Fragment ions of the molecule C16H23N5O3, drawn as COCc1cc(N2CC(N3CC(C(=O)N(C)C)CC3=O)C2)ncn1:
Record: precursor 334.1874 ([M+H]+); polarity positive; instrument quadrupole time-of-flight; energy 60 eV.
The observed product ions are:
72.0450 <130>
92.0499 <999>
93.0459 <595>
119.0607 <658>
146.0714 <310>
147.0786 <223>
152.0827 <153>
CCS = 184.4
